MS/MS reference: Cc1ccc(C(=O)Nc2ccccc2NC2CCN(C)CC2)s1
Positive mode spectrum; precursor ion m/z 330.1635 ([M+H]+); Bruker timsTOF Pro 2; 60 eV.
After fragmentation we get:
69.0703   27 = C5H9+,
70.0653   531 = C4H8N+,
81.0566   21 = C5H7N+,
82.0653   67 = C5H8N+,
83.0733   106 = C5H9N+,
96.0808   95 = C6H10N+,
97.0110   58 = C5H5S+,
98.0967   999 = C6H12N+,
118.0656   24 = C8H8N+,
123.0914   35,
125.0059   526 = C6H5OS+
Ion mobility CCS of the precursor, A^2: 177.2
